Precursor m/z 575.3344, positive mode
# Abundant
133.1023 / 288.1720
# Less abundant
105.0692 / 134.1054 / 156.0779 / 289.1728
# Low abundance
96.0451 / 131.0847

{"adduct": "[2M+H]+", "formula": "C16H21N3O2", "fragments": "133.1023 C10H13+, 105.0692 C8H9+, 96.0451 C5H6NO+", "rdbe": "8", "groups": "urea, benzene ring", "smiles": "Cc1cc(C)cc(C(C)NC(=O)NCc2cc(C)no2)c1", "instrument": "Bruker timsTOF Pro 2", "collision_energy": "stepped 20/40/60 eV", "ccs": "238.7"}
